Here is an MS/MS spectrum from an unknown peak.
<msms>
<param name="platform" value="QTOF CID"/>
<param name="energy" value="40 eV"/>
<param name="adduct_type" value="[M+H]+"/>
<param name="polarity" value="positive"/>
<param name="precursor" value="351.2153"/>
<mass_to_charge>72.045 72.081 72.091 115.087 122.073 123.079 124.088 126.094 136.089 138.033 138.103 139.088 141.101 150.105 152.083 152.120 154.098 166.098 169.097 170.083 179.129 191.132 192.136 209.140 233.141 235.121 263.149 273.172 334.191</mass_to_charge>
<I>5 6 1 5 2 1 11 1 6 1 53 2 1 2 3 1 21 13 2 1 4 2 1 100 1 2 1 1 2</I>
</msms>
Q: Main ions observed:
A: 209.140 C10H17N4O+, 166.098 C8H12N3O+, 154.098 C7H12N3O+, 138.103 C7H12N3+, 124.088 C6H10N3+, 115.087 C5H11N2O+, 72.081 C4H10N+, 72.045 C3H6NO+
Q: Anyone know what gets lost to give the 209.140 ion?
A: C6H10N2O2
Q: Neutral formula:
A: C16H26N6O3
Q: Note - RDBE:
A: 7
Q: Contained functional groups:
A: amide; urea; morpholine; pyrimidine
Q: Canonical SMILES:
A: CCCC(NC(N)=O)C(=O)N1CCOC(c2ccnc(N(C)C)n2)C1
